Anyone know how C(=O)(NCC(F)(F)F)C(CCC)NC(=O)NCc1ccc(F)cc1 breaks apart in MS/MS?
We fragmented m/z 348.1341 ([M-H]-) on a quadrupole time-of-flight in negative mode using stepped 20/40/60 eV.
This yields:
strong (>30%): 197.091 [C7H12F3N2O-]
medium (5-30%): 68.996 [CF3-] 177.085 [C7H11F2N2O-] 249.104 [C13H14FN2O2-]
weak (<5%): 137.072 [C7H9N2O-] 157.078 [C7H10FN2O-] 348.134 [C15H18F4N3O2-]
CCS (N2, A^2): 178.4
